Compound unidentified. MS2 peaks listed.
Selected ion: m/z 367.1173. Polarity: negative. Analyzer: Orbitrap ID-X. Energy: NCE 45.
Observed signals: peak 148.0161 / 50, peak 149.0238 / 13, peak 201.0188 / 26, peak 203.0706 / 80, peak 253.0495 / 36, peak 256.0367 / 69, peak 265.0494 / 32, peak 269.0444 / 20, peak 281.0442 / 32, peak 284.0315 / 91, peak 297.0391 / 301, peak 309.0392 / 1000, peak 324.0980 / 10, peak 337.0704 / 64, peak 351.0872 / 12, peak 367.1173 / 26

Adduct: [M-H]-. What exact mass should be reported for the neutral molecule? 368.1260. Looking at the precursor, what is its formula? C21H19O6-. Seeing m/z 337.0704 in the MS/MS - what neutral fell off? C2H6. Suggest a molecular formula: C21H20O6. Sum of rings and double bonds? 12. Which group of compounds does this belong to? Phenylpropanoids and polyketides > Isoflavonoids > Hydroxyisoflavonoids. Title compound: Glycycoumarin. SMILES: COc1c(CC=C(C)C)c(O)cc2oc(=O)c(-c3ccc(O)cc3O)cc12. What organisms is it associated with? Glycyrrhiza uralensis, Glycyrrhiza glabra, Glycyrrhiza aspera, Glycyrrhiza inflata.
